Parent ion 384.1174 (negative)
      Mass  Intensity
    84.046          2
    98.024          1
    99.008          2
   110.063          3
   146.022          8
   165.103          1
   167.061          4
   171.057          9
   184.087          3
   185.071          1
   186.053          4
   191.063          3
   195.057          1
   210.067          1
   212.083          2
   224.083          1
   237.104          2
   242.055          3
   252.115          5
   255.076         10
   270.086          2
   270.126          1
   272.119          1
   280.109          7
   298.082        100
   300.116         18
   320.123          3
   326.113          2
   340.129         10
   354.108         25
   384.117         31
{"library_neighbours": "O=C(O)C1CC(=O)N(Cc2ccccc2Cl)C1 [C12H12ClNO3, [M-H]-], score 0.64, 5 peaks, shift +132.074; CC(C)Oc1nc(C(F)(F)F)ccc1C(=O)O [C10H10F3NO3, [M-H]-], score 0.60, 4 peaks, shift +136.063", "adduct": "[M-H]-", "formula": "C17H18F3N3O4", "fragments": "354.108 C16H15F3N3O3-, 300.116 C16H15FN3O2-, 298.082 C13H11F3N3O2-", "smiles": "O=C(O)C1CC(=O)N(C2CCN(C(=O)c3ncccc3C(F)(F)F)CC2)C1", "instrument": "Bruker timsTOF Pro 2", "collision_energy": "40 eV", "ccs": "191.9"}
